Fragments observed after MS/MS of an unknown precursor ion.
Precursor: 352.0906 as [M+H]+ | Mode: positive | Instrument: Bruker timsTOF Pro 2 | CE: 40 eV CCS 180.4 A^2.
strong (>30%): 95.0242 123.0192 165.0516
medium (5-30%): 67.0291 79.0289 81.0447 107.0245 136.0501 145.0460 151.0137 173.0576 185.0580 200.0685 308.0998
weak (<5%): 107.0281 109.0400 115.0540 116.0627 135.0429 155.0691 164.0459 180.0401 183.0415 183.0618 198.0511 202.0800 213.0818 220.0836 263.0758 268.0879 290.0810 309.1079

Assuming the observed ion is [M+H]+, M is 352.0906 - 1.0073 = 351.0833 Da.
Of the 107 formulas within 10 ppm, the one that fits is C16H12F3N3O3 (+0.7 ppm, RDBE 11).
Assigned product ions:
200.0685 C10H9F3N+, loss of C6H4N2O3
185.0580 C10H8F3+, loss of C6H5N3O3
173.0576 C9H8F3+, loss of C7H5N3O3
151.0137 C6H3N2O3+, loss of C10H10F3N
136.0501 C6H6N3O+, loss of C10H7F3O2
123.0192 C5H3N2O2+, loss of C11H10F3NO
95.0242 C4H3N2O+, loss of C12H10F3NO2
Q: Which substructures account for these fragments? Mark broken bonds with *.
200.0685 *N1CCc2cc(C(F)(F)F)ccc2C1
185.0580 *CCc1cc(C(F)(F)F)ccc1C*
151.0137 *C(=O)c1cnc(C(=O)O)cn1
123.0192 *c1cnc(C(=O)O)cn1
Matched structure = 5-[6-(trifluoromethyl)-1,2,3,4-tetrahydroisoquinoline-2-carbonyl]pyrazine-2-carboxylic acid, C16H12F3N3O3, O=C(O)c1cnc(C(=O)N2CCc3cc(C(F)(F)F)ccc3C2)cn1
